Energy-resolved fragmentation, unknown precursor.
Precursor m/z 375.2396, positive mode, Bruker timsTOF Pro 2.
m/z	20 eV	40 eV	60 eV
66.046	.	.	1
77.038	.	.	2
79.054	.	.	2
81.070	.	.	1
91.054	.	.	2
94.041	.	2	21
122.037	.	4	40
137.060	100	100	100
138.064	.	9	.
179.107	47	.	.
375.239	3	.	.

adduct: [M+H]+
formula: C20H30N4O3
smiles: CCc1nc(CN2CCN(Cc3ccc(OC(C)C)c(OC)c3)CC2)no1
